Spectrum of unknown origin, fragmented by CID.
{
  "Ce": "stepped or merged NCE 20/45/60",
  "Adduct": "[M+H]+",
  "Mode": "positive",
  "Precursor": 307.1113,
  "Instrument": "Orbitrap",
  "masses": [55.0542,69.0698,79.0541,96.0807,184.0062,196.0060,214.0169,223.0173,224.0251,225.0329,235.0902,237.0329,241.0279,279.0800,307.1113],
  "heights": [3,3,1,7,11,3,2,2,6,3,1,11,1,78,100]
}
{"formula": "C15H18N2O3S", "groups": "ester; thiophene; pyrimidine", "smiles": "CCOC(=O)c1sc2nc3n(c(=O)c2c1C)CCCCC3"}
